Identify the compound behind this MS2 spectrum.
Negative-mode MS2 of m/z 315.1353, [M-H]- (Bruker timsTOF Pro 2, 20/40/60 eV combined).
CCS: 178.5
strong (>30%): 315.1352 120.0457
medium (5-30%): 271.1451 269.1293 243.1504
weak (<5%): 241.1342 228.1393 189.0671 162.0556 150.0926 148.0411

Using [M-H]-, the arithmetic 315.1353 + 1.0073 gives 316.1426 Da for M.
Within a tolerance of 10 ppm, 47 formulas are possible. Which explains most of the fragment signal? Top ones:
C17H20N2O4 +0.9 ppm, 99%
C12H21ClN6O2 +3.6 ppm, 79%
C11H21N6O3P +4.1 ppm, 85%
The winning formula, C17H20N2O4, shows a +0.9 ppm deviation and RDBE 9.
Which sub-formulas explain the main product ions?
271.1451 C16H19N2O2-, loss of carbon dioxide (CO2)
269.1293 C16H17N2O2-, loss of formic acid (or H2O + CO) (CH2O2)
243.1504 C15H19N2O-, loss of C2O3
228.1393 C15H18NO-, loss of C2HNO3
189.0671 C10H9N2O2-, loss of C7H10O2
120.0457 C7H6NO-, loss of C10H13NO3
Correct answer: c1cc(C(=O)N2C(C(=O)O)CC3CCCCC32)ccc1C(N)=O with formula C17H20N2O4
